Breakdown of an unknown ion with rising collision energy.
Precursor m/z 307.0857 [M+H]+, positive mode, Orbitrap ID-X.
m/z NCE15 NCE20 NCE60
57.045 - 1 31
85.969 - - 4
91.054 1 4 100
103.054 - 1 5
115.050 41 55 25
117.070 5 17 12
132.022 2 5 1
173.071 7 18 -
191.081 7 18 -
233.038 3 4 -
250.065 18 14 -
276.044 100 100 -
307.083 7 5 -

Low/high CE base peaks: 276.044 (C12H10N3O3S+) / 91.054 (C7H7+).
1. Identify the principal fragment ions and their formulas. 276.044 C12H10N3O3S+, 250.065 C11H12N3O2S+, 115.050 C4H7N2O2+, 91.054 C7H7+, 57.045 C2H5N2+
2. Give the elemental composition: C13H14N4O3S
3. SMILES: CNC(=O)NC(=O)CSc1nnc(Cc2ccccc2)o1
